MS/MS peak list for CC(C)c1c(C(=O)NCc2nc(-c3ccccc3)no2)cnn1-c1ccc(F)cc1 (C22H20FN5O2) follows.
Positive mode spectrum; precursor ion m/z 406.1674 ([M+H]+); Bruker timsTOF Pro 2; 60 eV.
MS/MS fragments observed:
• 95.029 0.17 C6H4F+
• 122.040 0.67
• 134.040 0.10
• 148.056 0.17
• 161.060 0.16
• 162.070 0.25
• 163.041 0.15
• 163.068 0.15 C9H8FN2+
• 164.088 0.19
• 175.068 0.16
• 176.083 0.11
• 185.063 0.09 C12H8FN+
• 186.071 0.09 C12H9FN+
• 187.067 0.31 C11H8FN2+
• 188.075 0.12 C11H9FN2+
• 189.048 0.16 C10H6FN2O+
• 203.099 0.16 C12H12FN2+
• 213.083 0.09 C13H10FN2+
• 215.062 1.00 C12H8FN2O+
• 231.093 0.49 C13H12FN2O+
